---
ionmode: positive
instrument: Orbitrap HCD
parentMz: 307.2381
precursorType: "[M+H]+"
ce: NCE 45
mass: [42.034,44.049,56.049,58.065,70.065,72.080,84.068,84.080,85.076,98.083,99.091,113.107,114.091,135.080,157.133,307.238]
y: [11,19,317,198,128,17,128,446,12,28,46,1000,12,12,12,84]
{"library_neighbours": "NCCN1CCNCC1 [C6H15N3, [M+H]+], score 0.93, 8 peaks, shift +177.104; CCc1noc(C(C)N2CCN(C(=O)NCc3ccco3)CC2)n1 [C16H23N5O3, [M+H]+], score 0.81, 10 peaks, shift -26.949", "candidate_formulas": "C18H30N2O2 (+0.3 ppm), C11H30N8S (-1.9 ppm), C13H31ClN6 (+3.1 ppm), C15H31FN2O3 (-3.4 ppm)", "formula": "C18H30N2O2", "smiles": "Cc1ccc(C(C)C)c(OCCOCCN2CCNCC2)c1"}
